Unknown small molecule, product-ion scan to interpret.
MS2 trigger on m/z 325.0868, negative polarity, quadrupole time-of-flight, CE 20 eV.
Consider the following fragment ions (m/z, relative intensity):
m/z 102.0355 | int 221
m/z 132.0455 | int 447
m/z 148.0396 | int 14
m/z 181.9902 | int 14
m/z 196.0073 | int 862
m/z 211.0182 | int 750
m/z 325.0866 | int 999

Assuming [M-H]-, what neutral mass results? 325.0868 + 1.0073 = 326.0941 Da.
Within 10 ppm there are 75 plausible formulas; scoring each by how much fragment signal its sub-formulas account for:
C14H18N2O5S +1.3 ppm, 100%
C14H16ClFN4O2 -1.5 ppm, 100%
C16H15N4O2P +2.5 ppm, 100%
No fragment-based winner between C14H18N2O5S and C16H15N4O2P; C14H18N2O5S is assigned (+1.3 ppm, RDBE 7).
Fragment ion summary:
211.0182 C8H7N2O3S-, loss of C6H10O2
196.0073 C8H6NO3S-, loss of C6H11NO2
132.0455 C8H6NO-, loss of C6H11NO4S
102.0355 C7H4N-, loss of C7H13NO5S
Annotated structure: (2S)-2-(4-cyano-2-methoxybenzenesulfonamido)-4-methylpentanoic acid (C14H18N2O5S), COc1cc(C#N)ccc1S(=O)(=O)NC(CC(C)C)C(=O)O
